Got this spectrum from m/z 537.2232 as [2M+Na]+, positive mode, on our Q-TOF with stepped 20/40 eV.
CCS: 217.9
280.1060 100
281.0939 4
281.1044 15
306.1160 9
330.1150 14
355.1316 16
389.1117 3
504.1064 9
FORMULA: C14H15N3O2
